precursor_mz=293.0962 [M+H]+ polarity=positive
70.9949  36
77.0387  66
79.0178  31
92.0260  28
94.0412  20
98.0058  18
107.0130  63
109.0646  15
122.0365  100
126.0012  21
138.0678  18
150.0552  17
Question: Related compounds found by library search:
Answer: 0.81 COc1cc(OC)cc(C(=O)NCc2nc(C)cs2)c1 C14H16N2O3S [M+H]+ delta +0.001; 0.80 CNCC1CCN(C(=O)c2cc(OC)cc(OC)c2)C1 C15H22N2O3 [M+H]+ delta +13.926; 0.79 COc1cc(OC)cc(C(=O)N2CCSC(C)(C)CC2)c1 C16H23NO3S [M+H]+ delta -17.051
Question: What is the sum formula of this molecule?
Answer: C14H16N2O3S
Question: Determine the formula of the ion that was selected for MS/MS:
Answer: C14H17N2O3S+
Question: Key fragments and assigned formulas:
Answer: 126.0012 C5H4NOS+; 122.0365 C7H6O2+; 94.0412 C6H6O+; 92.0260 C6H4O+; 77.0387 C6H5+
Question: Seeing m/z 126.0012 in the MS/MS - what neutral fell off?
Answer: C9H13NO2
Question: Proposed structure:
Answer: COc1cc(OC)cc(N(C)C(=O)c2scnc2C)c1
Question: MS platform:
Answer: Bruker timsTOF Pro 2
Question: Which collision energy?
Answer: 60 eV
Question: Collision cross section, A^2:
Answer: 168.2
